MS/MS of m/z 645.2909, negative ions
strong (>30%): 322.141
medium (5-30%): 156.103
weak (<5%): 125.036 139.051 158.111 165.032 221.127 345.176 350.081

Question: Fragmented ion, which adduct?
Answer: [2M-H]-
Question: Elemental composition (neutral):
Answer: C15H21N3O5
Question: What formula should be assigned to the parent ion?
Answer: C30H41N6O10-
Question: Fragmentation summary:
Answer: 322.141 C15H20N3O5-; 156.103 C8H14NO2-
Question: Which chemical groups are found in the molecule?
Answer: carboxylic acid; amide; piperidine; pyrimidine
Question: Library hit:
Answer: 3-{1-[2-(3-methyl-2,4-dioxo-1,2,3,4-tetrahydropyrimidin-1-yl)acetyl]piperidin-3-yl}propanoic acid
Question: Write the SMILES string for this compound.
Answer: c1(=O)ccn(CC(=O)N2CCCC(CCC(=O)O)C2)c(=O)n1C
Question: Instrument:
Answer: Bruker timsTOF Pro 2
Question: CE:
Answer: stepped 20/40/60 eV
Question: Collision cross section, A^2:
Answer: 245.3
